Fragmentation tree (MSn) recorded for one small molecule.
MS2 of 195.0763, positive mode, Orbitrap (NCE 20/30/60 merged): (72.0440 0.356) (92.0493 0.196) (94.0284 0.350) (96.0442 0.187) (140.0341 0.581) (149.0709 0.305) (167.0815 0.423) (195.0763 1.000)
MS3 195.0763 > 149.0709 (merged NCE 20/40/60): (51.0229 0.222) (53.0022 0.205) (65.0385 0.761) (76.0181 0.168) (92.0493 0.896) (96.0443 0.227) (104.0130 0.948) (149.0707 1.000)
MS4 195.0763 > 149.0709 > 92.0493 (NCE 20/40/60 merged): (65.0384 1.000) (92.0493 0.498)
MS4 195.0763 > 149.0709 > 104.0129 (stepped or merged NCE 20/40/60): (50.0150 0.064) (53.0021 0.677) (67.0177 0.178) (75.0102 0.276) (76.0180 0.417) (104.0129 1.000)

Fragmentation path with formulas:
C9H11N2O3+ -(CH2O2)-> C8H9N2O+ -(C2H3NO)-> C6H6N+
C9H11N2O3+ -(CH2O2)-> C8H9N2O+ -(C2H7N)-> C6H2NO+
adduct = [M+H]+
formula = C9H10N2O3
smiles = CN(C)C(=O)c1cccc(C(=O)O)n1
